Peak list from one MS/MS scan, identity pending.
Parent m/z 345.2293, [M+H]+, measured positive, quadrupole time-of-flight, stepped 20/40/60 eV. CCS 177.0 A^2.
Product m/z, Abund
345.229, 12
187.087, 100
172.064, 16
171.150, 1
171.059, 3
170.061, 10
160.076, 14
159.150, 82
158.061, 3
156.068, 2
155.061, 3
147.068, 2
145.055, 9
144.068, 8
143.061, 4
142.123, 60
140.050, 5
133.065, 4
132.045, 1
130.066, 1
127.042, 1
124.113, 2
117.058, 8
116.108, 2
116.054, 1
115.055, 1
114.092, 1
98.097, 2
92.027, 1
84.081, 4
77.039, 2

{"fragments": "187.087 C11H11N2O+; 159.150 C8H19N2O+; 142.123 C8H16NO+", "diagnostic_ions": "77.039 = phenyl", "formula": "C19H28N4O2", "rdbe": "8", "groups": "methoxy; secondary amine; tertiary amine; benzene ring; morpholine; pyrazole", "smiles": "N1(CCNCc2c[nH]nc2-c2ccc(OC)cc2)CC(C)OC(C)C1", "name": "[2-(2,6-dimethylmorpholin-4-yl)ethyl]({[3-(4-methoxyphenyl)-1H-pyrazol-4-yl]methyl})amine"}
